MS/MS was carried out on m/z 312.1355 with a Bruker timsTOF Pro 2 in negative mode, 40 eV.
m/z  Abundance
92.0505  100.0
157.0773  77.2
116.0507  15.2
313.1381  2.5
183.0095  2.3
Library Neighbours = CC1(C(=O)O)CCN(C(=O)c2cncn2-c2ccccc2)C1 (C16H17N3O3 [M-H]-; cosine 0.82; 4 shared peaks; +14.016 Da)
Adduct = [M-H]-
Neutral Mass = 313.1426
Candidate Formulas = C17H19N3O3 (+0.4 ppm), C13H23F3NO2P (+3.0 ppm), C12H28ClN3S2 (+4.7 ppm), C14H26ClF2NS (-4.7 ppm), C15H18F3N3O (+8.2 ppm); 36 CHNOPSFCl formulas within 10 ppm
Formula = C17H19N3O3
Precursor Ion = C17H18N3O3-
Groups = carboxylic acid; amide; benzene ring; piperidine; pyrazole
Smiles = C(=O)(O)C1CCCCN1C(=O)c1cc(C)n(-c2ccccc2)n1
